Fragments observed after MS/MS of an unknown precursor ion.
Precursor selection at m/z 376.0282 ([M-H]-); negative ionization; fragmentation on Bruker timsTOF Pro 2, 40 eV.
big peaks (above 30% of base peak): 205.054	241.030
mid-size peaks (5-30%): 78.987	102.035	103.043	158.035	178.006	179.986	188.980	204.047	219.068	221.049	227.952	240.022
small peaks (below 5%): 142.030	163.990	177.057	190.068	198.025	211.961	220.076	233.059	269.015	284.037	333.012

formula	C15H12ClN5O3S
groups	amide, benzene ring, aryl chloride
smiles	CS(=O)(=O)c1ccc(Cl)c(C(=O)Nc2cccc(-c3nnn[nH]3)c2)c1
